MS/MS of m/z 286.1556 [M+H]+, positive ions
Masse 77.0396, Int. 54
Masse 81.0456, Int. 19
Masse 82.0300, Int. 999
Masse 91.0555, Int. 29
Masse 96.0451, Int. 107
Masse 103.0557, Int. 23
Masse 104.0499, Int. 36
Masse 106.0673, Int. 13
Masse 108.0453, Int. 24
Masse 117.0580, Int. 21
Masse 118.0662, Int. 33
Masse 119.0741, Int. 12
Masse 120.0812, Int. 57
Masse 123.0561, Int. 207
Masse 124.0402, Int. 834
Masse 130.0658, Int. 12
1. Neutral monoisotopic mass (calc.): 285.1477
2. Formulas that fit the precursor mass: C16H19N3O2 (+2.1 ppm), C8H23N5O4S (+4.4 ppm), C10H21F2N3O4 (-5.9 ppm), C12H25ClFNO3 (-8.3 ppm); 21 CHNOPSFCl formulas within 10 ppm
3. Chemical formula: C16H19N3O2
4. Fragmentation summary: 124.0402 C6H6NO2+, 123.0561 C6H7N2O+, 120.0812 C8H10N+, 118.0662 C8H8N+, 104.0499 C7H6N+, 96.0451 C5H6NO+, 82.0300 C4H4NO+, 77.0396 C6H5+
5. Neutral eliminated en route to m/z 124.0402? C10H14N2
6. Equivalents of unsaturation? 9
7. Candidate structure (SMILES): Cc1oc(C)nc1C(=O)N1CCN(c2ccccc2)CC1
8. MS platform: Bruker timsTOF Pro 2
9. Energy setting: 60 eV
10. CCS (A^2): 171.2
